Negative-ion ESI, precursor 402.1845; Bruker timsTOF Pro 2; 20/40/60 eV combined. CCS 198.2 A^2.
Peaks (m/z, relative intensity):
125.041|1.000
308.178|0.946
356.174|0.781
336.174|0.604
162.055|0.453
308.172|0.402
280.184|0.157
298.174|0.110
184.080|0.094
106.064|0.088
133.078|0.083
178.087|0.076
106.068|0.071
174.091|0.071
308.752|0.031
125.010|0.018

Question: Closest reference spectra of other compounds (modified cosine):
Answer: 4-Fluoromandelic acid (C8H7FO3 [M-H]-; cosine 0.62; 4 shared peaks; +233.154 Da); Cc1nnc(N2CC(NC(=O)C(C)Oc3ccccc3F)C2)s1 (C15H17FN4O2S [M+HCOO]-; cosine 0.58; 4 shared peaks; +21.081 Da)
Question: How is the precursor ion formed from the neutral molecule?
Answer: [M+HCOO]-
Question: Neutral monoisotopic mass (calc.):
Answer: 357.1853
Question: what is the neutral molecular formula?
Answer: C20H24FN3O2
Question: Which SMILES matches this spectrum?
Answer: Cc1ccc(F)c(OCC(=O)NC2CCN(Cc3ccncc3)CC2)c1
